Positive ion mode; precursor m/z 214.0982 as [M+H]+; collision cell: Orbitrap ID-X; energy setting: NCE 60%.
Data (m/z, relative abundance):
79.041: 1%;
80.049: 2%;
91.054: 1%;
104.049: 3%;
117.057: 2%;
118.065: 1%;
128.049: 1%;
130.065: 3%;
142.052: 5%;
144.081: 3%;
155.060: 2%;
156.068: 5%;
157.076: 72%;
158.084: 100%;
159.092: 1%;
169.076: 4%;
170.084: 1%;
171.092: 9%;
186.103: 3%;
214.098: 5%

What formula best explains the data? C12H11N3O. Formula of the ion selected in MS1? C12H12N3O+. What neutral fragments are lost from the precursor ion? CHNO (isocyanic acid) to 171.092. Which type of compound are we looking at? Pyrrolopyridines. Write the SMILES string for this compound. c1(-c2ccncc2)cc2c([nH]1)CCNC2=O.
